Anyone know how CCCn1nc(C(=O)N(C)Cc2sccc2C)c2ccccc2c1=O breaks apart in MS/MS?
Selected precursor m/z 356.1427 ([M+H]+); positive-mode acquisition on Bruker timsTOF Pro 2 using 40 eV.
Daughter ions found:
big peaks (above 30% of base peak): [111.027 [C6H7S+]]
mid-size peaks (5-30%): [130.030 [C8H4NO+], 173.035 [C9H5N2O2+], 215.081 [C12H11N2O2+]]
small peaks (below 5%): [113.023, 126.038 [C6H8NS+], 141.061 [C7H11NS+], 145.040 [C8H5N2O+]]
